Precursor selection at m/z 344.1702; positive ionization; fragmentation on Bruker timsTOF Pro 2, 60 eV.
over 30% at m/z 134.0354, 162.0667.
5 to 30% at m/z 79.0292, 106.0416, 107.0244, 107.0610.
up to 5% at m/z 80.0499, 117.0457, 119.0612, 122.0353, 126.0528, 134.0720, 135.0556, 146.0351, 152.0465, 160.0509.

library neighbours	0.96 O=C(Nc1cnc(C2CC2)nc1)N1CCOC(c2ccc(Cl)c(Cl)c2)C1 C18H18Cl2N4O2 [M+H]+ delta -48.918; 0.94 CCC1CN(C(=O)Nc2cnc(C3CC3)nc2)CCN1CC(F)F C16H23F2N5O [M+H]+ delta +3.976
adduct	[M+H]+
formula	C15H20F3N5O
fragments	162.0667 C8H8N3O+, 134.0354 C6H4N3O+, 107.0244 C5H3N2O+, 80.0499 C5H6N+, 79.0292 C4H3N2+
smiles	CC1CN(C(=O)Nc2cnc(C3CC3)nc2)CCN1CC(F)(F)F
